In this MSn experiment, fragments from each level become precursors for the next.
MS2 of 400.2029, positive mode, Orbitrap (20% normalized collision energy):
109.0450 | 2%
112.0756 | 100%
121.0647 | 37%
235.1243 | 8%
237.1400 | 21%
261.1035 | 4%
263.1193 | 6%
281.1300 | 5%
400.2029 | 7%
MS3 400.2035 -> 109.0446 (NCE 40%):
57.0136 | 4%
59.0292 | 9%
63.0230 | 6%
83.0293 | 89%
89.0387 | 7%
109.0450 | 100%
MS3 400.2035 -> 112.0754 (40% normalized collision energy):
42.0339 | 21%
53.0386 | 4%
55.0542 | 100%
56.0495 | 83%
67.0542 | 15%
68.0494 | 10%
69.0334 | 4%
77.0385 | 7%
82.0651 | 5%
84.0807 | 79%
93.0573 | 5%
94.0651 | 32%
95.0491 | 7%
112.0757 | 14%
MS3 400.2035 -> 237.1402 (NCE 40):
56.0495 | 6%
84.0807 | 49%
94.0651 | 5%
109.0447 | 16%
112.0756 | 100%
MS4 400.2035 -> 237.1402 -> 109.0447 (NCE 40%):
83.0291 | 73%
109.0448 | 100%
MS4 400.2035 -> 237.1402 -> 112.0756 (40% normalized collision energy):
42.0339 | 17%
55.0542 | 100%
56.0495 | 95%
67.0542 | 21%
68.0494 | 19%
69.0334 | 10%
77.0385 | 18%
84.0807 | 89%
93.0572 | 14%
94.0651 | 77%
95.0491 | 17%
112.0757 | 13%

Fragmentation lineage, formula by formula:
C22H27FN3O3+ -(C15H21N3O3)-> C7H6F+
C22H27FN3O3+ -(C16H17FN2O2)-> C6H10NO+
C22H27FN3O3+ -(C9H9NO2)-> C13H18FN2O+ -(C6H12N2O)-> C7H6F+
C22H27FN3O3+ -(C9H9NO2)-> C13H18FN2O+ -(C7H8FN)-> C6H10NO+
{"adduct": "[M+H]+", "formula": "C22H26FN3O3", "smiles": "COc1cccc(CNC(=O)N2CCC(C(=O)NCc3ccc(F)cc3)CC2)c1"}
